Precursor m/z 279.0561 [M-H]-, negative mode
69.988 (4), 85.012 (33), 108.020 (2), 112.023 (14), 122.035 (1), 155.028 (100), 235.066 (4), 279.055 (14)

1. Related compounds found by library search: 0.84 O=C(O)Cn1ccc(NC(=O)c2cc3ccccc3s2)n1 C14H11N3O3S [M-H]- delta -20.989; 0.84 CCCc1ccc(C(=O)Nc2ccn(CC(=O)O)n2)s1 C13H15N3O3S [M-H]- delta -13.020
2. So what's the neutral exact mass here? 280.0630
3. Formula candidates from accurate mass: C9H6F2N8O (+0.4 ppm), C11H12N4O3S (+1.3 ppm), C10H17ClN2O3S (-5.2 ppm), C9H14F5O2P (-6.4 ppm); 44 CHNOPSFCl formulas within 10 ppm
4. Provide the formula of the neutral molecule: C11H12N4O3S
5. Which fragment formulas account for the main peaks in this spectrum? 235.066 C10H11N4OS-; 155.028 C6H7N2OS-; 112.023 C5H6NS-
6. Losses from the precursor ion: CO2 (carbon dioxide) to 235.066
7. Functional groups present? carboxylic acid, amide, pyrazole, thiazole
8. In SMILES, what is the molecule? CCc1ncsc1C(=O)Nc1ccn(CC(=O)O)n1
9. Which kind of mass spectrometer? Bruker timsTOF Pro 2
10. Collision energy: 20/40/60 eV combined
11. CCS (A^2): 171.1
